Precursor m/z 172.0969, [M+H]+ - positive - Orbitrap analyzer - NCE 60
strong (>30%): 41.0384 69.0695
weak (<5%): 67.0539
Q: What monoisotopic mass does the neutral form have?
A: 171.0895
Q: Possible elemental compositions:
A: C8H13NO3 (+0.5 ppm)
Q: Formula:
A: C8H13NO3
Q: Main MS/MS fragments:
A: 69.0695 C5H9+; 41.0384 C3H5+
Q: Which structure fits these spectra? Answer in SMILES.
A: O=C(O)CNC(=O)C1CCCC1
